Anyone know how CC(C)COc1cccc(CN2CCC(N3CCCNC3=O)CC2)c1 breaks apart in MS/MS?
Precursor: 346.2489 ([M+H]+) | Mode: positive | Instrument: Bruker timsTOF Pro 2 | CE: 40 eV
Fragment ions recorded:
346.249 : 0.09 [C20H32N3O2+] | 246.185 : 0.19 [C16H24NO+] | 244.169 : 0.03 [C16H22NO+] | 167.118 : 0.10 [C9H15N2O+] | 163.112 : 1.00 [C11H15O+] | 145.102 : 0.06 [C11H13+] | 139.087 : 0.08 [C7H11N2O+] | 135.117 : 0.03 [C10H15+] | 121.101 : 0.02 [C9H13+] | 121.065 : 0.02 [C8H9O+] | 107.086 : 0.05 [C8H11+] | 107.049 : 0.33 [C7H7O+] | 105.070 : 0.04 [C8H9+] | 101.072 : 0.02 [C4H9N2O+] | 93.070 : 0.08 [C7H9+] | 91.055 : 0.02 [C7H7+] | 82.065 : 0.05 [C5H8N+] | 79.054 : 0.07 [C6H7+] | 77.039 : 0.03 [C6H5+]
Collision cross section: 190.5
